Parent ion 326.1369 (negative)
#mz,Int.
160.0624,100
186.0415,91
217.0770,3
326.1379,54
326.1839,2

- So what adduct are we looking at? [M-H]-
- Anyone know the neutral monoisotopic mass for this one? 327.1444
- Which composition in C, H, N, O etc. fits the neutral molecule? C15H17N7O2
- What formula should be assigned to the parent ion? C15H16N7O2-
- Main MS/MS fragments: 186.0415 C8H4N5O-; 160.0624 C7H6N5-
- Annotation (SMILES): Cc1noc(C)c1CN(C)C(=O)Nc1cnn(-c2ncccn2)c1
- Instrument: Bruker timsTOF Pro 2
- CE: 20 eV
- Collision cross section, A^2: 195.1
